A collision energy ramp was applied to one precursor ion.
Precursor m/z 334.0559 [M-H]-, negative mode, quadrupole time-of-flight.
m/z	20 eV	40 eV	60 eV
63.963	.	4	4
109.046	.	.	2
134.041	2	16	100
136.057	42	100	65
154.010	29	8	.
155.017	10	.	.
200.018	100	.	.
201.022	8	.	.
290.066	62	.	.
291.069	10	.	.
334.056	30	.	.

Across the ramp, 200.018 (C8H7FNO2S-) is the base peak at the low end and 134.041 (C8H5FN-) at the high end.
1. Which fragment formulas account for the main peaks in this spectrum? 290.066 C15H13FNO2S-, 200.018 C8H7FNO2S-, 136.057 C8H7FN-, 134.041 C8H5FN-
2. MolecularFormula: C16H14FNO4S
3. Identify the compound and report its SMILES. C1Cc2ccc(F)cc2N1S(=O)(=O)c1ccc(C)c(C(=O)O)c1
